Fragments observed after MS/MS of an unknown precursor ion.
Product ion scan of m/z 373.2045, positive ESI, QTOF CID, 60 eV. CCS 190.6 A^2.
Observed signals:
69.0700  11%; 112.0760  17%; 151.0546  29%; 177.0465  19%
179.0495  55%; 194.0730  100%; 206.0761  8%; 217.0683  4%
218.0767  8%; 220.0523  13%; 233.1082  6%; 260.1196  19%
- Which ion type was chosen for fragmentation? [M+H]+
- Elemental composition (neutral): C20H25FN4O2
- Output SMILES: COc1ccc2c(NC3CCC(C(=O)N4CCCCC4)C3)ncnc2c1F
